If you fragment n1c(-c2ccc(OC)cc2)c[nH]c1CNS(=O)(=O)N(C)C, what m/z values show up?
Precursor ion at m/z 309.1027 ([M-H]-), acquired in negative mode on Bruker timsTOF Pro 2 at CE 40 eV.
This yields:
Mass: 77.965 78.973 79.981 123.023 185.058
Int.: 48.4 29.9 5.8 100.0 6.1
Collision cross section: 183.5
